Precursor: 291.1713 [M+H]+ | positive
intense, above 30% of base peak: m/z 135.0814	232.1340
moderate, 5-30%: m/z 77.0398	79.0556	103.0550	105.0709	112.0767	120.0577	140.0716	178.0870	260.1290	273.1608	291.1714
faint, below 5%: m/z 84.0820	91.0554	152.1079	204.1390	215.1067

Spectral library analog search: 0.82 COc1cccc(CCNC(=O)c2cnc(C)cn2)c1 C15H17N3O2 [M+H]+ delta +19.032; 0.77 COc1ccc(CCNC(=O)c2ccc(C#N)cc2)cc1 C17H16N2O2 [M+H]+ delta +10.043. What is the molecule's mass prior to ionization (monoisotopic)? 290.1630. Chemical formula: C16H22N2O3. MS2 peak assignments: 273.1608 C16H21N2O2+; 260.1290 C15H18NO3+; 232.1340 C14H18NO2+; 140.0716 C7H10NO2+; 135.0814 C9H11O+; 112.0767 C6H10NO+; 105.0709 C8H9+; 103.0550 C8H7+. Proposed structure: CNC(=O)C1(C(=O)NCCc2ccc(OC)cc2)CCC1. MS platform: Bruker timsTOF Pro 2. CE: stepped 20/40/60 eV. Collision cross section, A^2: 168.3.
